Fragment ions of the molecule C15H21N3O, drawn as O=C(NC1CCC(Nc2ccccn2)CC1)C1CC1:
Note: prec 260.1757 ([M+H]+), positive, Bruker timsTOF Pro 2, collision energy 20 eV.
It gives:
strong (>30%): 166.1233 [C10H16NO+] 260.1759 [C15H22N3O+]
medium (5-30%): 86.0608 [C4H8NO+] 95.0610 [C5H7N2+] 98.0972 [C6H12N+] 175.1236 [C11H15N2+]
weak (<5%): 81.0704 [C6H9+]
